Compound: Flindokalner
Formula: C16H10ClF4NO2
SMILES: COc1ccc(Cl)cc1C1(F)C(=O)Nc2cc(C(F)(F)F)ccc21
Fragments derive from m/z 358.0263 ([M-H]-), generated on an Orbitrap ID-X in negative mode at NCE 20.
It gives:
LOW (<5%): 41.998 [CNO-]
MID (5-30%): 338.019 [C16H8ClF3NO2-]
HIGH (>30%): 358.025
